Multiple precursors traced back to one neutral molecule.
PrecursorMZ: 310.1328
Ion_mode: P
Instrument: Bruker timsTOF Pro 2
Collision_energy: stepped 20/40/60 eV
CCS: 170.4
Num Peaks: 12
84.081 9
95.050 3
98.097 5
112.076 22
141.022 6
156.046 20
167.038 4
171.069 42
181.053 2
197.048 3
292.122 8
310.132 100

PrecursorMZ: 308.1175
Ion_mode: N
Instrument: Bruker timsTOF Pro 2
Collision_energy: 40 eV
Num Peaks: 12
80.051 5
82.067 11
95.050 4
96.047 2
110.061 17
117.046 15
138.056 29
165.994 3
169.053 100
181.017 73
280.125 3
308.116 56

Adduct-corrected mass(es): 309.1255 from 310.1328 as [M+H]+; 309.1248 from 308.1175 as [M-H]-.
Anyone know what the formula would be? C15H20ClN3O2. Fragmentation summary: from the [M+H]+ precursor, 292.122 C15H19ClN3O+, 171.069 C8H12ClN2+, 156.046 C10H6NO+, 112.076 C6H10NO+, 84.081 C5H10N+. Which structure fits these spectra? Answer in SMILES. CN(C)c1c(Cl)cccc1NC(=O)C1CCCCC(=O)N1.
